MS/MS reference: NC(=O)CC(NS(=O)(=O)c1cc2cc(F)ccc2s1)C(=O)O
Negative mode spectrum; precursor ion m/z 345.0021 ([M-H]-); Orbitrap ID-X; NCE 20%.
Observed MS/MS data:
>30%	114.019,229.974
5-30%	70.029,151.002,214.963,301.011,326.991,345.001
